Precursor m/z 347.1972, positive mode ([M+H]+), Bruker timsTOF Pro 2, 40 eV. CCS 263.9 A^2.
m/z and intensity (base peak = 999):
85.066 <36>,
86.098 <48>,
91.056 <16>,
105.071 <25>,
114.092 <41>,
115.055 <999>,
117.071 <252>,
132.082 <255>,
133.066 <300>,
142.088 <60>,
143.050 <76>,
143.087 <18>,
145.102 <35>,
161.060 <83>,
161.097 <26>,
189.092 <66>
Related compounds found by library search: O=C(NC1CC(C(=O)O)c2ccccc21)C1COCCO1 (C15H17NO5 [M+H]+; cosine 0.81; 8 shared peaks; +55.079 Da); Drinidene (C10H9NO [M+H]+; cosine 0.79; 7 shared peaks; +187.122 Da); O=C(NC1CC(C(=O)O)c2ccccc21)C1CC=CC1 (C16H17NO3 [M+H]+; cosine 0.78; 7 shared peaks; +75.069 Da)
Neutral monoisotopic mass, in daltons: 346.1893
Molecular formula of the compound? C19H26N2O4
MS2 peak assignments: 189.092 C12H13O2+, 161.060 C10H9O2+, 143.050 C10H7O+, 142.088 C7H12NO2+, 133.066 C9H9O+, 132.082 C9H10N+, 117.071 C9H9+, 115.055 C9H7+
Resolved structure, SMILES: c1ccc2c(c1)C(NC(=O)CNC(=O)C(C)CC)(C(=O)OCC)CC2
